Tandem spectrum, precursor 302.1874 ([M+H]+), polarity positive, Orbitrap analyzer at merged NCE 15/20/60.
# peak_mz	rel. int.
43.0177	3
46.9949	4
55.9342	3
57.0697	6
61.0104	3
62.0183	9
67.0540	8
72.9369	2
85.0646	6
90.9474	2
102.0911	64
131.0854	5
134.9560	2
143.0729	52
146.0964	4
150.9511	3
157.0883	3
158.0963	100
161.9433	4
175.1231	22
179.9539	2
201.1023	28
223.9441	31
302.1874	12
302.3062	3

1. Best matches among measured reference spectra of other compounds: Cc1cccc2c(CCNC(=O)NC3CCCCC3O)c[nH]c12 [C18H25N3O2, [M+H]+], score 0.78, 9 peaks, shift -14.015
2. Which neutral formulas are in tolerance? C14H24FN3O3 (-0.2 ppm), C10H23N9S (+1.4 ppm), C9H25ClFN7O (+2.7 ppm), C17H23N3O2 (+3.6 ppm), C11H25F2N3O4 (-3.9 ppm); 9 CHNOPSFCl formulas within 5 ppm
3. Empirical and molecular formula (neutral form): C17H23N3O2
4. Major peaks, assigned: 201.1023 C12H13N2O+; 175.1231 C11H15N2+; 158.0963 C11H12N+; 143.0729 C10H9N+; 102.0911 C5H12NO+
5. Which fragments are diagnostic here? 57.0697 = butyl cation
6. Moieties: urea; benzene ring; indole
7. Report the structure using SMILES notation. Cc1cccc2[nH]cc(CCNC(=O)NC3CCOCC3)c12
